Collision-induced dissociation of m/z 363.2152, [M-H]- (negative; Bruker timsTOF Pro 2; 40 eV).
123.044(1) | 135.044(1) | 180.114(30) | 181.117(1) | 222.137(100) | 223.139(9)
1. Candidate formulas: C19H31F3O3 (-0.1 ppm), C17H28N6O3 (+0.5 ppm), C22H33FOS (-3.1 ppm), C15H27F3N6O (+7.2 ppm), C12H26F2N10O (-9.4 ppm); 32 CHNOPSFCl formulas within 10 ppm
2. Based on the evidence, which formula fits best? C17H28N6O3
3. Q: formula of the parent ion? C17H27N6O3-
4. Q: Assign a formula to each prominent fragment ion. 222.137 C10H16N5O-, 180.114 C9H14N3O-
5. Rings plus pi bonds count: 7
6. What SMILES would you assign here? CN(Cc1cc(=O)[nH]c(N)n1)C1CCN(C(=O)NCC2CCCCO2)C1
